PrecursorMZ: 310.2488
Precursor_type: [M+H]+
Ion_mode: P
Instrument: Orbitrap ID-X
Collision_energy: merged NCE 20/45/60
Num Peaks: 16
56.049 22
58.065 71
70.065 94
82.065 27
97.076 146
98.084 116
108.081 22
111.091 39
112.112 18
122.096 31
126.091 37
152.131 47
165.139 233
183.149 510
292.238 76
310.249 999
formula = C17H31N3O2
smiles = O=C(CN1CCN(CC(O)C2CC2)CC1)N1CCCCCC1
